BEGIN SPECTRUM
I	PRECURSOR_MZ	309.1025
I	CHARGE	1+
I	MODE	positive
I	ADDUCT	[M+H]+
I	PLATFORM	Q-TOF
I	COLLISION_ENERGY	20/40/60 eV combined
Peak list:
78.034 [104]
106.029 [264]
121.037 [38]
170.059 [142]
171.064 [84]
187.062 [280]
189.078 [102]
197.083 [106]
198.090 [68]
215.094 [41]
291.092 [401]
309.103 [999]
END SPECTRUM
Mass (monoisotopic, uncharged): 308.0943
Precursor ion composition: C13H17N4O3S+
Q: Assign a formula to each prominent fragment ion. 291.092 C13H15N4O2S+; 187.062 C9H7N4O+; 106.029 C6H4NO+
Give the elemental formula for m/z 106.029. C6H4NO+
Which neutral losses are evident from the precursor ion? H2O (water) to 291.092
Elemental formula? C13H16N4O3S
Which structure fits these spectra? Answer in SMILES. c1ncccc1C(=O)Nc1ccn(CCS(=O)(=O)CC)n1
